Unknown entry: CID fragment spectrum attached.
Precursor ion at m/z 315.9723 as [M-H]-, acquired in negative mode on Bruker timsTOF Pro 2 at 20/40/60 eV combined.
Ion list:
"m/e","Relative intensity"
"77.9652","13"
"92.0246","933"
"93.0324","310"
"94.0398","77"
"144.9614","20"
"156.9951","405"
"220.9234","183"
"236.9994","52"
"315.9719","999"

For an [M-H]- ion, the uncharged species has mass 315.9723 + 1.0073 = 316.9796 Da.
Elemental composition C11H9Cl2N3O2S (+1.0 ppm, RDBE 8), picked from 63 formulas within 10 ppm.
Annotated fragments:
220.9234 C7H3Cl2O2S-, loss of C4H5N3
94.0398 C4H4N3-, loss of C7H4Cl2O2S
92.0246 C4H2N3-, loss of C7H6Cl2O2S
Fragment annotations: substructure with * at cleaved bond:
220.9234 *S(=O)(=O)Cc1ccc(Cl)cc1Cl
94.0398 *Nc1ncccn1
92.0246 *Nc1ncccn1
Conclusion: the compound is O=S(=O)(Cc1ccc(Cl)cc1Cl)Nc1ncccn1, formula C11H9Cl2N3O2S.
